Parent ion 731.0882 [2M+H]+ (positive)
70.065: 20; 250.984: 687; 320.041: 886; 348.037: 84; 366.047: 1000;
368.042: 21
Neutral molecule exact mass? 365.0392. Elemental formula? C16H15NO5S2. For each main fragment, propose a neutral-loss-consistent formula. 348.037 C16H14NO4S2+, 320.041 C15H14NO3S2+, 250.984 C11H7O3S2+. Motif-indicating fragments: 70.065 = pyrrolinium (proline/pyrrolidine immonium). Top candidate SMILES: O=C(O)C1CCCN1C(=O)c1ccc(S(=O)(=O)c2ccccc2)s1. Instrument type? Bruker timsTOF Pro 2. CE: 40 eV. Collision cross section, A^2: 253.2.
